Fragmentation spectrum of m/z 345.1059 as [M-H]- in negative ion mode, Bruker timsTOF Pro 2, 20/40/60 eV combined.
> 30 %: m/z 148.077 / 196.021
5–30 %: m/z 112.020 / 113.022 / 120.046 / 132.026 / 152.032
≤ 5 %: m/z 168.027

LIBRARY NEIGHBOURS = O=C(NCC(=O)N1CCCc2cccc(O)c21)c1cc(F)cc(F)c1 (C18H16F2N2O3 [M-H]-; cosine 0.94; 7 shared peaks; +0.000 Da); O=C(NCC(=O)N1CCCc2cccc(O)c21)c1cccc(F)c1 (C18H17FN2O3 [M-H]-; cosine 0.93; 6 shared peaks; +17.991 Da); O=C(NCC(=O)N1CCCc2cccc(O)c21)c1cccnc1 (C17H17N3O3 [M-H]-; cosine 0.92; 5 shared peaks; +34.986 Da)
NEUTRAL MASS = 346.1129
FORMULA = C18H16F2N2O3
PRECURSOR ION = C18H15F2N2O3-
FRAGMENTS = 196.021 C9H4F2NO2-, 168.027 C8H4F2NO-, 152.032 C8H4F2N-, 148.077 C9H10NO-, 132.026 C8H3FN-, 113.022 C6H3F2-
GROUPS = amide, phenol, benzene ring, aryl fluoride
NAME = 3,4-difluoro-N-[2-(8-hydroxy-1,2,3,4-tetrahydroquinolin-1-yl)-2-oxoethyl]benzamide
SMILES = O=C(NCC(=O)N1CCCc2cccc(O)c21)c1ccc(F)c(F)c1
